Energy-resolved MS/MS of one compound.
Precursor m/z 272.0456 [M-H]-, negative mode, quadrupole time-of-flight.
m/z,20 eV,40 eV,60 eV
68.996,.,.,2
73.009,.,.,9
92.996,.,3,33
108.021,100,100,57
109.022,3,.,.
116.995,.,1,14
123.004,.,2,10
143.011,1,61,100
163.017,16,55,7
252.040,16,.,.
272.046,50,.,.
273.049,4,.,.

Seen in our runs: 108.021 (C4H2N3O-) tops the low-energy scan, 143.011 (C7H2F3-) tops the high-energy scan.
{"fragments": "252.040 C11H5F3N3O-, 163.017 C7H3F4-, 143.011 C7H2F3-, 123.004 C7HF2-, 108.021 C4H2N3O-", "formula": "C11H7F4N3O", "smiles": "O=C(Nc1cc[nH]n1)c1cccc(C(F)(F)F)c1F"}
